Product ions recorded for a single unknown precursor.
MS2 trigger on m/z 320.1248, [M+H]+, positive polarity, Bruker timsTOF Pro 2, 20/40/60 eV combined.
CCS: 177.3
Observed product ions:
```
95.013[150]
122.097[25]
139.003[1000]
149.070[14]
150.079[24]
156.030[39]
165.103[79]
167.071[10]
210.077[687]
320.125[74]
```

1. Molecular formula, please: C15H17N3O5
2. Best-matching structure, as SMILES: CC(C)C(NC(=O)c1ccc(C(=O)O)o1)c1nc(C2CC2)no1
